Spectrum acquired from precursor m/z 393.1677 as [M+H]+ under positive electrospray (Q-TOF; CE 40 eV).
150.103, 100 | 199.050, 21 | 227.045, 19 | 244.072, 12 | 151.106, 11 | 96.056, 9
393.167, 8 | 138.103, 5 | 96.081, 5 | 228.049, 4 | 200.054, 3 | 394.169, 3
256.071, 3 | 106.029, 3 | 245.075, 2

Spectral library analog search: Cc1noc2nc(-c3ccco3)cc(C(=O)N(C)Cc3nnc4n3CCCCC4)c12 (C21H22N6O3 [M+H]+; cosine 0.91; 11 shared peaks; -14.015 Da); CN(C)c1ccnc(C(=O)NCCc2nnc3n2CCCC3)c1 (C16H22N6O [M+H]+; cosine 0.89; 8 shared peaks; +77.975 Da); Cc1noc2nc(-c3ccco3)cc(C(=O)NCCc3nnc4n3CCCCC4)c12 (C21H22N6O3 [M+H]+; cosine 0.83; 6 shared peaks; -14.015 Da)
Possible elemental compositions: C20H20N6O3 (+1.9 ppm), C13H28F3N4O2PS (-4.7 ppm), C20H20F4N4 (-5.1 ppm), C12H28N2O12 (-9.7 ppm); 127 CHNOPSFCl formulas within 10 ppm
What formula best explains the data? C20H20N6O3
Molecular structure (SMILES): Cc1noc2nc(-c3ccco3)cc(C(=O)NCc3nnc4n3CCCCC4)c12
